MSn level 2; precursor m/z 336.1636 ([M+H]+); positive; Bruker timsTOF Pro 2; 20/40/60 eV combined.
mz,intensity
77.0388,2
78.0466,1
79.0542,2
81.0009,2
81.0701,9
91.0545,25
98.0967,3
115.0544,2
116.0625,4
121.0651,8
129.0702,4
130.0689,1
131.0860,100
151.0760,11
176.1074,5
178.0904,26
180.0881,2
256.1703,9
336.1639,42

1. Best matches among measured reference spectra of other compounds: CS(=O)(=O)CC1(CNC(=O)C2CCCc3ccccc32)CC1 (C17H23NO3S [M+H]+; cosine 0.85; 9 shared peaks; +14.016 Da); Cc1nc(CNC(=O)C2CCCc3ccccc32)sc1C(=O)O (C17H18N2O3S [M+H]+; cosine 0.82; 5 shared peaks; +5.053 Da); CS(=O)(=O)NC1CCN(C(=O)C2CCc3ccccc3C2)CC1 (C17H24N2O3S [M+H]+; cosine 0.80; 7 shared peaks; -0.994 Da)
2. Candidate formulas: C8H21ClF3N9 (+0.8 ppm), C16H19F2N5O (+1.7 ppm), C18H25NO3S (+2.4 ppm), C14H25NO8 (-5.1 ppm), C19H18FN5 (+5.1 ppm); 35 CHNOPSFCl formulas within 10 ppm
3. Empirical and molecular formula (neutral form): C18H25NO3S
4. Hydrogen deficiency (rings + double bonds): 7
5. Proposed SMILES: CS(=O)(=O)C1CCCC(NC(=O)C2CCCc3ccccc32)C1
